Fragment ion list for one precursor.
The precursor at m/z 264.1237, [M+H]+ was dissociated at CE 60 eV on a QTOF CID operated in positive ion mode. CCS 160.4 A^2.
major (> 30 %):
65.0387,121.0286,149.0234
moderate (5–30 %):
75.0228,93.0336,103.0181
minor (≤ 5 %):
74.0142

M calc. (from [M+H]+): 264.1237 - 1.0073 = 263.1164 Da
How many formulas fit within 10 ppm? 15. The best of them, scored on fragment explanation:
C14H17NO4 +2.5 ppm, 100%
C15H13N5 -2.6 ppm, 46%
C12H14FN5O -6.9 ppm, 87%
C5H16F3N7S +9.2 ppm, 63%
C14H17NO4 explains m/z 149.0234 as C8H5O3+, a fragment for which C12H14FN5O has no subformula.
Note: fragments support C14H17NO4 best. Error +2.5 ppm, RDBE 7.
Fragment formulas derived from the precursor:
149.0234 C8H5O3+, loss of C6H13NO
121.0286 C7H5O2+, loss of C7H13NO2
103.0181 C7H3O+, loss of C7H15NO3
93.0336 C6H5O+, loss of C8H13NO3
75.0228 C6H3+, loss of C8H15NO4
65.0387 C5H5+, loss of C9H13NO4
Best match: CN(CC1CCOC1)C(=O)c1cccc(C(=O)O)c1 [C14H17NO4]
